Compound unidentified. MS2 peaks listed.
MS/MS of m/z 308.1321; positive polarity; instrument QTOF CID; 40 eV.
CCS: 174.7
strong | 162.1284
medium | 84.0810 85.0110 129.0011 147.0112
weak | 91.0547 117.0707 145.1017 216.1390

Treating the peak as [M+H]+ leaves a neutral of 308.1321 - 1.0073 = 307.1248 Da.
Taking C16H21NO3S from the 32 candidates at 10 ppm (+2.0 ppm error, RDBE 7).
Annotated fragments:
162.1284 C11H16N+, loss of C5H6O3S
147.0112 C5H7O3S+, loss of C11H15N
145.1017 C11H13+, loss of C5H9NO3S
129.0011 C5H5O2S+, loss of C11H17NO
84.0810 C5H10N+, loss of C11H12O3S; tetrahydropyridinium (piperidine type)
Best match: c1ccc(C2CCN(C(=O)C3CCS(=O)(=O)C3)CC2)cc1 [C16H21NO3S]
